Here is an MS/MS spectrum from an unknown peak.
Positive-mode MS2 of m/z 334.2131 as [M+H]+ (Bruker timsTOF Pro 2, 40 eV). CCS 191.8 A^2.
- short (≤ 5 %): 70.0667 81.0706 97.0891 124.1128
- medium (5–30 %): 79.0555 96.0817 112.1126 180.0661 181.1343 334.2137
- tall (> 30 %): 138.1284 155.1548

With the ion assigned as [M+H]+, the free molecule has mass 334.2131 - 1.0073 = 333.2058.
The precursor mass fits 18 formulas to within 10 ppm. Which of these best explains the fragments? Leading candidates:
C18H27N3O3 +1.7 ppm, 96%
C13H28ClN7O +4.3 ppm, 96%
C12H28N7O2P +4.8 ppm, 96%
Candidate C18H27N3O3 preferred (+1.7 ppm, RDBE 7); candidates such as C13H28ClN7O achieve the same coverage only with more heteroatom kinds.
Assigned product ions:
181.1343 C10H17N2O+, loss of C8H11NO2
180.0661 C9H10NO3+, loss of C9H18N2
155.1548 C9H19N2+, loss of C9H9NO3
138.1284 C9H16N+, loss of C9H12N2O3
112.1126 C7H14N+, loss of C11H14N2O3
96.0817 C6H10N+, loss of C12H18N2O3
79.0555 C6H7+, loss of C12H21N3O3
Parts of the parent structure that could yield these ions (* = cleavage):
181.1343 *C(=O)NC1CC2CCCC(C1)N2C
180.0661 *C(=O)c1[nH]c(C)c(C(=O)OC)c1C
155.1548 *NC1CC2CCCC(C1)N2C
138.1284 *C1CC2CCCC(C1)N2C
Match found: C18H27N3O3 / COC(=O)c1c(C)[nH]c(C(=O)NC2CC3CCCC(C2)N3C)c1C
